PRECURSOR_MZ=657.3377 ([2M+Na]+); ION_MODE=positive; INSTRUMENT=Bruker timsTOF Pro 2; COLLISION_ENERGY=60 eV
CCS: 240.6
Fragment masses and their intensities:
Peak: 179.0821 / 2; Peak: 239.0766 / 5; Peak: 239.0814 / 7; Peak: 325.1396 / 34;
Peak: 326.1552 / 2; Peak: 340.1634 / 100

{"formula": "C17H23N3O3", "fragments": "340.1634 C17H23N3NaO3+; 239.0814 C14H11N2O2+", "smiles": "COc1cccc2[nH]cc(CCNC(=O)N3CCC(CO)C3)c12"}
